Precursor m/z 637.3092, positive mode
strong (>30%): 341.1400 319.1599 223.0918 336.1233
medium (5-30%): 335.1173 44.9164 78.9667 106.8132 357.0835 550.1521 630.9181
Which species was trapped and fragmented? [2M+H]+. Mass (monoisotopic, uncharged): 318.1514. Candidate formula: C16H22N4OS. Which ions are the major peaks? 319.1599 C16H23N4OS+. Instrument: Bruker timsTOF Pro 2. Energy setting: 20 eV. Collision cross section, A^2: 248.0.
